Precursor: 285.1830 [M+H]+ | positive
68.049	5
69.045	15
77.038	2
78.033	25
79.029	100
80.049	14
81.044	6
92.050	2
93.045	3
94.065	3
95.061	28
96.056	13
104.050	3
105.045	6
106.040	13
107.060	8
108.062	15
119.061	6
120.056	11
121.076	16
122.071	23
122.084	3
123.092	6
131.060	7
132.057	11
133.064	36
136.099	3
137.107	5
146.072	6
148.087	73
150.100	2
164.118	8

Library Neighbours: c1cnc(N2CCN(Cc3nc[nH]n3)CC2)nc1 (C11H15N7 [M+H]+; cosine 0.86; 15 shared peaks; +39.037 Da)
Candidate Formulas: C12H21FN6O (-1.3 ppm), C15H20N6 (+2.7 ppm), C14H27F3S (-10.0 ppm); 14 CHNOPSFCl formulas within 10 ppm
Formula: C15H20N6
Fragments: 148.087 C8H10N3+; 133.064 C7H7N3+; 122.071 C6H8N3+; 121.076 C7H9N2+; 79.029 C4H3N2+
Smiles: CC(C)c1nccc(N2CCN(c3ncccn3)CC2)n1
Name: 2-(propan-2-yl)-4-[4-(pyrimidin-2-yl)piperazin-1-yl]pyrimidine
Instrument: Bruker timsTOF Pro 2
Collision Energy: 60 eV
Ccs: 171.6
